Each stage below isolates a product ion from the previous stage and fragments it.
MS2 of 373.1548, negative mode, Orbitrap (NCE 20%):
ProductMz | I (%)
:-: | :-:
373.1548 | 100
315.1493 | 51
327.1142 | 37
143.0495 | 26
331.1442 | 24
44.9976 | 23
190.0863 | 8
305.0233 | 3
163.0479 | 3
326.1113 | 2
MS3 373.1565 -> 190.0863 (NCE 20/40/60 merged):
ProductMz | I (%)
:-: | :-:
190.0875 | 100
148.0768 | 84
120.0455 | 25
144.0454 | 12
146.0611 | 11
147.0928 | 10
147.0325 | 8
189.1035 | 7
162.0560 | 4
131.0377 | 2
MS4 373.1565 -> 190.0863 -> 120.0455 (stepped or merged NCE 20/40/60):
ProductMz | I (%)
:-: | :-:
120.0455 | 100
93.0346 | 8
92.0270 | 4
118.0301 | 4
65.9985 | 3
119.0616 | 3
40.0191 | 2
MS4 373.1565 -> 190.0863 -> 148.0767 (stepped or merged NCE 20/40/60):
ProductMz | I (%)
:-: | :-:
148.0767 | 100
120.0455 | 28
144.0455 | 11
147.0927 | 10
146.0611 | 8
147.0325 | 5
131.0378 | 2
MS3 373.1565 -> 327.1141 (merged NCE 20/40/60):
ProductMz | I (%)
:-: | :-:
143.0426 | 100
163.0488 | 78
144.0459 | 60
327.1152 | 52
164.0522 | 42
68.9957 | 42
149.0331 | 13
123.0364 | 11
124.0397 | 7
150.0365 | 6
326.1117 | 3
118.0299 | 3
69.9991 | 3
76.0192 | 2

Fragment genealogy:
C23H21N2O3- -(C12H9NO)-> C11H12NO2- -(C4H6O)-> C7H6NO-
C23H21N2O3- -(C12H9NO)-> C11H12NO2- -(C2H2O)-> C9H10NO-
C23H21N2O3- -(C2H6O)-> C21H15N2O2-
Adduct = [M-H]-
Formula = C23H22N2O3
Smiles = CC(=O)N1CCCc2ccc(NC(=O)COc3ccc4ccccc4c3)cc21
